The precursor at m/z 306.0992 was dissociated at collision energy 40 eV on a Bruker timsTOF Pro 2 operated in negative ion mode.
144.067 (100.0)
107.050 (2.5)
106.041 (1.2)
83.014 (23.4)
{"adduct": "[M-H]-", "candidate_formulas": "C16H21NOS2 (+0.1 ppm), C12H18FNO7 (-0.8 ppm), C15H17NO6 (+2.9 ppm); 36 CHNOPSFCl formulas within 10 ppm", "formula": "C15H17NO6", "precursor_ion": "C15H16NO6-", "fragments": "144.067 C6H10NO3-, 83.014 C4H3O2-", "smiles": "C1(CC(=O)O)COCCN1C(=O)Cc1ccc2c(c1)OCO2"}
